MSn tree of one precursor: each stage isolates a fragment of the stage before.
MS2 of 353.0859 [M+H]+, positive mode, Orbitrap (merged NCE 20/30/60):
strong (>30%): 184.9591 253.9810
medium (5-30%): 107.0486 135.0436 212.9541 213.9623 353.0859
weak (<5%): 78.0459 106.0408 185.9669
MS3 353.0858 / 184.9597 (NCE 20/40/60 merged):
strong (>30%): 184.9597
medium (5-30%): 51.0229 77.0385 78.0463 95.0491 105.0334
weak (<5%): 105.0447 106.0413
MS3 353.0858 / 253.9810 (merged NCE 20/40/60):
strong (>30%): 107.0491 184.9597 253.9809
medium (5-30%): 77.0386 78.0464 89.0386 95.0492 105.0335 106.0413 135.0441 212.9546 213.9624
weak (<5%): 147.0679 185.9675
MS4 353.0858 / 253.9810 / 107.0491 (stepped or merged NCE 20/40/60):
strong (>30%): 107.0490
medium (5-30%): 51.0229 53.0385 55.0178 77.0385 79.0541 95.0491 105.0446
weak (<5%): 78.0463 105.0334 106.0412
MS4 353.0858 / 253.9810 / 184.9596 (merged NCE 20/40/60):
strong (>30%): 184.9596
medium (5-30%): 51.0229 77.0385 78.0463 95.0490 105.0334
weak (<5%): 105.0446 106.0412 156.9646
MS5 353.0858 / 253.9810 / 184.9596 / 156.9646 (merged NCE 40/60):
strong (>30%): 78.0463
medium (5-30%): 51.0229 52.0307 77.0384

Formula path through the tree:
C16H22BrN2O2+, minus C9H16N2O gives C7H6BrO+
C16H22BrN2O2+, minus C6H13N gives C10H9BrNO2+, minus C3H3NO gives C7H6BrO+, minus CO gives C6H6Br+
Formula: C16H21BrN2O2
Smiles: COc1cc(CNC2CCCCC2)cc(Br)c1OCC#N
Name: {2-bromo-4-[(cyclohexylamino)methyl]-6-methoxyphenoxy}acetonitrile
